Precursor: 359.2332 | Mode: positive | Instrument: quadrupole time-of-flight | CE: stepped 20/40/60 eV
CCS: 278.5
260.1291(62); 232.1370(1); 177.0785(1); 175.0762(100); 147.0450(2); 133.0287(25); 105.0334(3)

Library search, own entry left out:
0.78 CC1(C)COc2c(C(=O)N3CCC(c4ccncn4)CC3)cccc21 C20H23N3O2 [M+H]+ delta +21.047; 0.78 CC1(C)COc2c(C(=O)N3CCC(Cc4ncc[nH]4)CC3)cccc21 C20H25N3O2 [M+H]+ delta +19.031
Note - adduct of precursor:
[M+H]+
Formula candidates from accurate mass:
C21H30N2O3 (+0.8 ppm), C15H31N6O2P (+3.7 ppm), C17H26N8O (+8.3 ppm), C16H28F2N6O (-9.3 ppm); 28 CHNOPSFCl formulas within 10 ppm
Anyone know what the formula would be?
C21H30N2O3
What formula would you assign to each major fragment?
260.1291 C15H18NO3+, 175.0762 C11H11O2+, 133.0287 C8H5O2+
Class-specific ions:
105.0334 = benzoyl
Can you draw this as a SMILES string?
CCN(CC(=O)N1CCCCCC1)C(=O)c1cccc2c1OCC2(C)C
